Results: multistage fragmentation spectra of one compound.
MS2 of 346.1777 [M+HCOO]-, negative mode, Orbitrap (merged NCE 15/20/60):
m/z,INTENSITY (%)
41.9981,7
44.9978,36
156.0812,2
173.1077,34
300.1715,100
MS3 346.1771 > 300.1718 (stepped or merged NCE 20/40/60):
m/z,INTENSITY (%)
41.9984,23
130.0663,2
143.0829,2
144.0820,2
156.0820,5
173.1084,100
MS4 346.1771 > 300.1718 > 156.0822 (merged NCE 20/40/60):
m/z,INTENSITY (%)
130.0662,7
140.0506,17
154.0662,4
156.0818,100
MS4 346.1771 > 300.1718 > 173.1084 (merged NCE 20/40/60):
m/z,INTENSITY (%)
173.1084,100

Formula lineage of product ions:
C18H24N3O4- -(CH2O2)-> C17H22N3O2- -(C6H12N2O2)-> C11H10N-
C18H24N3O4- -(CH2O2)-> C17H22N3O2- -(C6H9NO2)-> C11H13N2-
Write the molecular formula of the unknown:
C17H23N3O2
Report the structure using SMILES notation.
Cc1cccc2[nH]cc(CCNC(=O)NC3CCOCC3)c12
